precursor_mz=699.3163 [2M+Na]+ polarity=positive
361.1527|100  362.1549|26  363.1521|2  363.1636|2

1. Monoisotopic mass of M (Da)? 338.1630
2. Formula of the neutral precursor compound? C20H22N2O3
3. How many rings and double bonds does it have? 11
4. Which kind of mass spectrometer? Bruker timsTOF Pro 2
5. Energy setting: 40 eV
6. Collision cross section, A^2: 271.7
